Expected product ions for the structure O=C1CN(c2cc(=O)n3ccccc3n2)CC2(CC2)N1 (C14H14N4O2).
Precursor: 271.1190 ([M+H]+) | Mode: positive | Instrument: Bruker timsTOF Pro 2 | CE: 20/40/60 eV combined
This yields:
HIGH, over 30%	78.034 [C5H4N+] / 174.067 [C9H8N3O+] / 271.119 [C14H15N4O2+]
MID, 5 to 30%	95.061 [C5H7N2+] / 121.040 / 145.041 [C8H5N2O+] / 151.087 / 159.056 [C9H7N2O+] / 177.067 / 202.062 [C10H8N3O2+] / 214.098 [C12H12N3O+] / 243.124 [C13H15N4O+]
